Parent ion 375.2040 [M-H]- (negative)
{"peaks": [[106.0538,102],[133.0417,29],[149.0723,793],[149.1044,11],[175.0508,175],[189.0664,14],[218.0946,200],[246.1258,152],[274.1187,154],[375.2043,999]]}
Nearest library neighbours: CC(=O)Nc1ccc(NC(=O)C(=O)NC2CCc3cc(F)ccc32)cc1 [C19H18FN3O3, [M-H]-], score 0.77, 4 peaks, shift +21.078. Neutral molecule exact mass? 376.2111. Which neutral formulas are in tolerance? C19H28N4O4 (+0.6 ppm), C15H32F3N2O3P (+2.7 ppm), C19H31ClF2N2O (+5.3 ppm), C10H27F3N10S (+5.3 ppm); 42 CHNOPSFCl formulas within 10 ppm. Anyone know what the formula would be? C19H28N4O4. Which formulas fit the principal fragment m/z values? 274.1187 C14H16N3O3-, 246.1258 C13H16N3O2-, 218.0946 C11H12N3O2-, 175.0508 C9H7N2O2-, 149.0723 C8H9N2O-. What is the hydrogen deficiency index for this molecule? 8. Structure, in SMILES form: C(C)(=O)Nc1ccc(NC(=O)CN(CC)CC(=O)N2CCOC(C)C2)cc1. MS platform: Bruker timsTOF Pro 2. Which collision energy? stepped 20/40/60 eV. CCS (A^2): 196.6.
